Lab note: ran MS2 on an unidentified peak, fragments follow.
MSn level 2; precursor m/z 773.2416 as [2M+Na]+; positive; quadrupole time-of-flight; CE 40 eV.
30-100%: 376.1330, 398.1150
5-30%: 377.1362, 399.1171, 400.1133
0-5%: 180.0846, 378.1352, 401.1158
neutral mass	375.1253
formula	C18H21N3O4S
rdbe	10
groups	amide, imide, urea, thioether, benzene ring
smiles	CC1CCN(C(=O)CN2C(=O)C(=O)N(C(C)C)C2=O)c2ccccc2S1
